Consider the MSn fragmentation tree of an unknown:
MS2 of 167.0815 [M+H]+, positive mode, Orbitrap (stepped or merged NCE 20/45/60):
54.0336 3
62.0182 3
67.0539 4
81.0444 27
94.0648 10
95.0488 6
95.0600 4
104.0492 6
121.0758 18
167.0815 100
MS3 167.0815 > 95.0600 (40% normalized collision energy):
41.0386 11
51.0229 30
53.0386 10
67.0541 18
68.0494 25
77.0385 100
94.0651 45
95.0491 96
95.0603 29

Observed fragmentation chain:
C8H11N2O2+ -(C3H4O2)-> C5H7N2+
1. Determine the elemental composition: C8H10N2O2
2. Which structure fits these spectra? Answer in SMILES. O=C(O)C1CCn2cncc2C1
